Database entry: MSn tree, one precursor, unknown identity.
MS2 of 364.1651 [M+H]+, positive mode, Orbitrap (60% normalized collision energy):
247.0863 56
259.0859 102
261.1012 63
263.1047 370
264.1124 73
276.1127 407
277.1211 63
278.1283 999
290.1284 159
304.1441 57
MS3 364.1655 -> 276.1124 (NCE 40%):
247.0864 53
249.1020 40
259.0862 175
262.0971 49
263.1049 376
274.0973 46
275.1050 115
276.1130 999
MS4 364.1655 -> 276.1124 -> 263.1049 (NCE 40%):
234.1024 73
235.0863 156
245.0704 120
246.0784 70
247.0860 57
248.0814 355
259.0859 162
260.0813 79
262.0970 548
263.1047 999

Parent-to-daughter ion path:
C21H22N3O3+ -(C4H8O2)-> C17H14N3O+ -(CH)-> C16H13N3O+
1. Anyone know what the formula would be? C21H21N3O3
2. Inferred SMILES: O=C(O)c1cn(C2CC2)c2c(C)c(-c3cnc(NC)c(C)c3)ccc2c1=O
3. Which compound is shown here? Ozenoxacin
